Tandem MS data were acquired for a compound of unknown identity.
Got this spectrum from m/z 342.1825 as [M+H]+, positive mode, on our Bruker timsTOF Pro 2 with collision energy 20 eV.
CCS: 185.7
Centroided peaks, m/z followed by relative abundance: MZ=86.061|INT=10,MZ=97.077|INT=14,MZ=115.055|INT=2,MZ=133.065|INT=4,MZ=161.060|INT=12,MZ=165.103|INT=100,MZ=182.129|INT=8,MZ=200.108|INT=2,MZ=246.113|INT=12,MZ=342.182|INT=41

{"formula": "C19H23N3O3", "groups": "carboxylic acid; amide; benzene ring; pyrazole", "smiles": "Cc1cc(C)n(C(C)CC(=O)NC2CC(C(=O)O)c3ccccc32)n1"}
